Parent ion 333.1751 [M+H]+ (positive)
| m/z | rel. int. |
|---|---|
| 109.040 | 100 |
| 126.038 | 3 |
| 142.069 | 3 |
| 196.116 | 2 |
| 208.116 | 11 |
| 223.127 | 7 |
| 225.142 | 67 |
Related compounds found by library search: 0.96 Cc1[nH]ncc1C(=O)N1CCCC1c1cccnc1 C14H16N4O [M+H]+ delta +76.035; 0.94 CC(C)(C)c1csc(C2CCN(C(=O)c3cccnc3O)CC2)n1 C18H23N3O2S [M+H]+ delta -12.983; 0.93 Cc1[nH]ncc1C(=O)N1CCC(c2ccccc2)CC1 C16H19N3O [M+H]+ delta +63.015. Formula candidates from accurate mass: C11H23F3N4O4 (+2.1 ppm), C17H24N4OS (+2.2 ppm), C14H22F2N4O3 (+5.5 ppm), C16H28O5S (+6.3 ppm), C14H28N4OS2 (-7.9 ppm); 35 CHNOPSFCl formulas within 10 ppm. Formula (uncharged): C17H24N4OS. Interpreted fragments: 225.142 C12H21N2S+; 223.127 C12H19N2S+; 208.116 C12H18NS+; 142.069 C7H12NS+; 109.040 C5H5N2O+. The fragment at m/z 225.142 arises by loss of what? C5H4N2O. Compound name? 4-(4-tert-butyl-1,3-thiazol-2-yl)-1-(5-methyl-1H-pyrazole-4-carbonyl)piperidine. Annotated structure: Cc1[nH]ncc1C(=O)N1CCC(c2nc(C(C)(C)C)cs2)CC1. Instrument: Bruker timsTOF Pro 2. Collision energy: 40 eV. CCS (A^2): 177.3.
